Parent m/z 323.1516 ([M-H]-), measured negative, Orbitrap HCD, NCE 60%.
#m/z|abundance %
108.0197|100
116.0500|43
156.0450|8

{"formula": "C18H20N4O2", "precursor_ion": "C18H19N4O2-", "smiles": "c1cccc2c1ccn2CC(=O)Nc1cnn(C2CCOCC2)c1"}
